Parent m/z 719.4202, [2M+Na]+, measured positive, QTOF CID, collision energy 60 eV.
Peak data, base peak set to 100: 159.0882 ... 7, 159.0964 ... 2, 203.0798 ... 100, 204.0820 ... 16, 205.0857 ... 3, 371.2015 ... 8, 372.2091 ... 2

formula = C18H28N4O3
rdbe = 7
groups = ester, urea, imidazole
smiles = CCNC(=O)NC1CCC(OC(=O)c2nc(C)n3c2CCCC3)CC1
name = 4-[(ethylcarbamoyl)amino]cyclohexyl 3-methyl-5H,6H,7H,8H-imidazo[1,5-a]pyridine-1-carboxylate
